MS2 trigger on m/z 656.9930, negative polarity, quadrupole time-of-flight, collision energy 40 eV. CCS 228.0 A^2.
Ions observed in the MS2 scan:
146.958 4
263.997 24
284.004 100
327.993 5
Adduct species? [2M-H]-. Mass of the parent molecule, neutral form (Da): 329.0003. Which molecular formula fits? C10H10F3NO4S2. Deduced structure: O=C(O)C1(C(F)(F)F)CCN(S(=O)(=O)c2cccs2)C1. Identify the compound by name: 1-(thiophene-2-sulfonyl)-3-(trifluoromethyl)pyrrolidine-3-carboxylic acid.
